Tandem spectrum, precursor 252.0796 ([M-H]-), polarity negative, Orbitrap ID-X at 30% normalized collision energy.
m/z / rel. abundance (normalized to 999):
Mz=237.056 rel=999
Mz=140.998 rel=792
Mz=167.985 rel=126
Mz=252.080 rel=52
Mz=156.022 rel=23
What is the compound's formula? C13H16ClNO2. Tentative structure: COc1ccc(NC(=O)C2CC2(C)C)cc1Cl.
